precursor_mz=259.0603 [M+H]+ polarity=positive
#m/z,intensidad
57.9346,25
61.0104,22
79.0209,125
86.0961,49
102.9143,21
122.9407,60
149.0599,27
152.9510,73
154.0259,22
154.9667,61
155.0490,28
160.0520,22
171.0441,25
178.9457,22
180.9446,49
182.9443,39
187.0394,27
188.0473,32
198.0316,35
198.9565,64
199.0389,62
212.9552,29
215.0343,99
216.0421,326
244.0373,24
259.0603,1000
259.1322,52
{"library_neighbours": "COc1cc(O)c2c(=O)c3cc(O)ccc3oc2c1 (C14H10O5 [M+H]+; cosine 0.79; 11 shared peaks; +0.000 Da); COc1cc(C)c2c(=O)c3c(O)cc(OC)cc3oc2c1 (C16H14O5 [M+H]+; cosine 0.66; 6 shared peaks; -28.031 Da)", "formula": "C14H10O5", "precursor_ion": "C14H11O5+", "fragments": "216.0421 C12H8O4+, 215.0343 C12H7O4+, 199.0389 C12H7O3+, 198.0316 C12H6O3+", "rdbe": "10", "smiles": "c1cc2c(=O)c3c(OC)cc(O)cc3oc2cc1O", "instrument": "Orbitrap ID-X", "collision_energy": "NCE 20/60 merged"}
